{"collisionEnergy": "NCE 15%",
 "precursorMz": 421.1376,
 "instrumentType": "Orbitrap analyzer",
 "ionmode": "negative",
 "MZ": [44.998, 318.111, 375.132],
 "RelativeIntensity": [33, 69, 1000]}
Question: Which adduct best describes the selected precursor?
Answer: [M+HCOO]-
Question: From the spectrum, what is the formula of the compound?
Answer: C20H19F3N2O2
Question: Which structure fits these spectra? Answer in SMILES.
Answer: CNC(=O)C(NC(=O)C1CC1c1ccc(C(F)(F)F)cc1)c1ccccc1
